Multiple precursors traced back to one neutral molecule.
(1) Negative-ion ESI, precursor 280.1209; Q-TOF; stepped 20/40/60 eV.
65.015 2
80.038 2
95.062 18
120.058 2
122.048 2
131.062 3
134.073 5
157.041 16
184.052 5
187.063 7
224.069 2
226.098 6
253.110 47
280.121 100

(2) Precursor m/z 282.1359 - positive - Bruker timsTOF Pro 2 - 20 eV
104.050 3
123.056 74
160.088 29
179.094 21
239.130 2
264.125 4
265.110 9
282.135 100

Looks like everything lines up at 281.1282 from 280.1209 as [M-H]-; 281.1286 from 282.1359 as [M+H]+ neutral.
{"formula": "C15H15N5O", "fragments": "from the [M+H]+ precursor, 265.110 C15H13N4O+; 264.125 C15H14N5+; 160.088 C9H10N3+; 123.056 C6H7N2O+", "smiles": "CCc1cc(C(=O)Nc2cnn(-c3ccccc3)c2)[nH]n1"}
